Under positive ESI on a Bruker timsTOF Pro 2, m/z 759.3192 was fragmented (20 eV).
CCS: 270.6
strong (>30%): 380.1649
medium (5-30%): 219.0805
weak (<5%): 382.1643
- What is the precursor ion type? [2M+H]+
- Determine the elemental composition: C18H25N3O4S
- How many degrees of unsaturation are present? 8
- Enter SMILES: CNC(=O)C1CCS(=O)(=O)C12CN(C(=O)NCCc1cccc(C)c1)C2
